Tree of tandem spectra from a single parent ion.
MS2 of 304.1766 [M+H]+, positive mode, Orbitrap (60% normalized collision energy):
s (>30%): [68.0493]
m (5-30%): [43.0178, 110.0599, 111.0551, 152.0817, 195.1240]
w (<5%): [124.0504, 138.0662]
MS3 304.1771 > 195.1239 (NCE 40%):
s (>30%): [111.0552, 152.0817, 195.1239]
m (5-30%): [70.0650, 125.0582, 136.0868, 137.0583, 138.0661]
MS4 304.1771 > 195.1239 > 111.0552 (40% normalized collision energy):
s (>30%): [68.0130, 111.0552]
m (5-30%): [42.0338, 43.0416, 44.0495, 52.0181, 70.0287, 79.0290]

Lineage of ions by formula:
C15H22N5O2+ -(C6H7NO)-> C9H15N4O+ -(C4H8N2)-> C5H7N2O+
Formula	C15H21N5O2
Smiles	COc1cc(N2CCN(Cc3c(C)noc3C)CC2)ncn1
